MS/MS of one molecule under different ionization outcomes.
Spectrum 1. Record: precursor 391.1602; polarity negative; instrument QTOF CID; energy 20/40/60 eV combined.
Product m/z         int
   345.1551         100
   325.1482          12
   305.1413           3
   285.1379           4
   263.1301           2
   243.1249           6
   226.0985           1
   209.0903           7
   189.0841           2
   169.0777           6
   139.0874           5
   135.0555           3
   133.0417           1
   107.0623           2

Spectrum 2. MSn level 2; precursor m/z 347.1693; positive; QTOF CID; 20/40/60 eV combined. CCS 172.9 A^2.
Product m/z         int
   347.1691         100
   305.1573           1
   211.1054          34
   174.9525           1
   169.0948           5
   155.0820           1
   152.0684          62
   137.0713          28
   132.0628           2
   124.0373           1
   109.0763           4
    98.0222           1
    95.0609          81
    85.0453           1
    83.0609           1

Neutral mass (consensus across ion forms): 346.1620 from 391.1602 as [M+HCOO]-, 346.1620 from 347.1693 as [M+H]+
State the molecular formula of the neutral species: C15H21F3N4O2. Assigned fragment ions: from the [M+HCOO]- precursor, 345.1551 C15H20F3N4O2-, 325.1482 C15H19F2N4O2-, 243.1249 C13H15N4O-, 209.0903 C8H12F3N2O-, 169.0777 C8H10FN2O-. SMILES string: C1CC(NC(C)=O)CN(C(=O)CCc2ccnn2C)C1C(F)(F)F.
